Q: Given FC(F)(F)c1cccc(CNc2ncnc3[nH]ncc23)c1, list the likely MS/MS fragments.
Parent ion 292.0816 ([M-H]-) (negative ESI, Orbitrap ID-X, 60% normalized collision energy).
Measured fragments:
- 64.0061/15
- 64.0187/10
- 65.0140/37
- 90.0092/31
- 92.0249/56
- 105.0327/34
- 106.0280/9
- 119.0358/33
- 132.0310/100
- 133.0388/82
- 145.0264/40
- 146.0466/7
